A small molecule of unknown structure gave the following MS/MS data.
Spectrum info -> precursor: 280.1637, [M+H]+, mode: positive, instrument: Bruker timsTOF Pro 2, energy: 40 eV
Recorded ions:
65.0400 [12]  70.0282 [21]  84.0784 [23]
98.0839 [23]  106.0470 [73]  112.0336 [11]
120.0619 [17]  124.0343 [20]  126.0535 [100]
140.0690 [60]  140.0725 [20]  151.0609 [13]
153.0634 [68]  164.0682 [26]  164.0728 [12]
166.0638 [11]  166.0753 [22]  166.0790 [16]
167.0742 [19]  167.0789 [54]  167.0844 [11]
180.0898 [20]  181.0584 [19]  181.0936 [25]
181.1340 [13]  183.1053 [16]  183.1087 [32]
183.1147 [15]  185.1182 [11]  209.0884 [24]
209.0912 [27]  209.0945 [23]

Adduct [M+H]+ -> M = 280.1637 - 1.0073 = 279.1564 Da
Filtering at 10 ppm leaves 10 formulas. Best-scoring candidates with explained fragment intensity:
C12H20F3N3O +2.1 ppm, 74%
C10H17N9O +2.9 ppm, 63%
C8H22N7O2P -3.0 ppm, 60%
C9H22ClN7O -3.6 ppm, 52%
C10H25N5S2 +4.6 ppm, 39%
In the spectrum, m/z 106.0470 is attributed to C4H6F2N+ from C12H20F3N3O, which C10H17N9O cannot reproduce.
Fragment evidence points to C12H20F3N3O; deviation +2.1 ppm, 3 rings plus double bonds.
What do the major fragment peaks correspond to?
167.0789 C6H10F3N2+, loss of C6H11NO
153.0634 C5H8F3N2+, loss of C7H13NO
140.0690 C5H9F3N+, loss of C7H12N2O
126.0535 C4H7F3N+, loss of C8H14N2O
106.0470 C4H6F2N+, loss of C8H15FN2O
Our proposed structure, CC1CC1NC(=O)N1CCN(CC(F)(F)F)C(C)C1, matches the formula C12H20F3N3O.
